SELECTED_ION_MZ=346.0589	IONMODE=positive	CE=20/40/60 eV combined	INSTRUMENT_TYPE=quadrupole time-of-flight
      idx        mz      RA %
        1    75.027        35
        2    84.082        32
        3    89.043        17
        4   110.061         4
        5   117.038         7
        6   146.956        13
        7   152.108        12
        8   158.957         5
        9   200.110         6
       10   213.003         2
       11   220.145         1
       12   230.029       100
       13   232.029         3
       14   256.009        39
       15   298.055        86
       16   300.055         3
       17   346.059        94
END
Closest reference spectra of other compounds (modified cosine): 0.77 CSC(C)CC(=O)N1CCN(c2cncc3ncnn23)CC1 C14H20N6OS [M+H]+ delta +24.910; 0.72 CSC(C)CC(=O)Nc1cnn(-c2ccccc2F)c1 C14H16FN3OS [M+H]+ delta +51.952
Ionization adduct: [M+H]+
Predicted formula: C13H20BrN3OS
Precursor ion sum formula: C13H21BrN3OS+
What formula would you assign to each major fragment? 298.055 C12H17BrN3O+, 256.009 C9H11BrN3O+, 230.029 C8H13BrN3+
Determine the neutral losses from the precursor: CH4S (methanethiol) to 298.055
Which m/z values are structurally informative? 84.082 = tetrahydropyridinium (piperidine type)
Structural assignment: CSC(C)CC(=O)N1CCC(n2cc(Br)cn2)CC1
So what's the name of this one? 1-[4-(4-bromo-1H-pyrazol-1-yl)piperidin-1-yl]-3-(methylsulfanyl)butan-1-one
